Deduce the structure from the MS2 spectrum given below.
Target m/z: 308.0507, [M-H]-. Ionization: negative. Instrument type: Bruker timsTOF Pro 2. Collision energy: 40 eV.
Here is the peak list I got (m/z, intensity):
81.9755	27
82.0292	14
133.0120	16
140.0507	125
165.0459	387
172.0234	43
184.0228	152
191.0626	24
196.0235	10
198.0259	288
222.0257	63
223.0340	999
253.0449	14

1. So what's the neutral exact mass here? 309.0572
2. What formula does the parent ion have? C16H10N3O2S-
3. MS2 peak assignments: 223.0340 C13H7N2S-, 198.0259 C11H6N2S-, 184.0228 C11H6NS-
4. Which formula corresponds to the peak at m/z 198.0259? C11H6N2S-
5. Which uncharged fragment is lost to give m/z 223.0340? C3H3NO2
6. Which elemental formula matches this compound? C16H11N3O2S
7. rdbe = 13
8. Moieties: amide; nitrile; benzene ring; thiophene
9. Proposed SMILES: Cc1cc(C(=O)Nc2sc(-c3ccccc3)cc2C#N)on1
10. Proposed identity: N-(3-cyano-5-phenylthiophen-2-yl)-3-methyl-1,2-oxazole-5-carboxamide
